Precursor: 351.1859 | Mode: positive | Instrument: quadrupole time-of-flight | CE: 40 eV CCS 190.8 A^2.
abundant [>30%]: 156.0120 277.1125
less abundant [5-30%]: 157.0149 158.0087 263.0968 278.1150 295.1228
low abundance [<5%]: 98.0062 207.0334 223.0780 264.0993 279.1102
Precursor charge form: [M+H]+. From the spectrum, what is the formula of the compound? C17H26N4O2S. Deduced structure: COCc1nc(C(=O)Nc2cc(C(C)(C)C)nn2C(C)(C)C)cs1.
